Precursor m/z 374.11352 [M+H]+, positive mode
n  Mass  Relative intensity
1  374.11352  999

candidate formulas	C21H15N3O4 (0.0 ppm), C15H29Cl2NOS2 (-1.4 ppm), C11H21FN3O8P (+3.3 ppm), C14H12FN9O3 (+4.1 ppm); 62 CHNOPSFCl formulas within 5 ppm
formula	C21H15N3O4
instrument	Orbitrap ID-X
collision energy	NCE 20
